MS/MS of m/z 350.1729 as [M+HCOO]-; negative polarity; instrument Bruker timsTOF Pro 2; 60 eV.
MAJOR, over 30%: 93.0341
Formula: C16H23N3O3
Fragments: 93.0341 C6H5O-
Smiles: CC(=O)NCCNC(=O)NC1CCCC1Oc1ccccc1
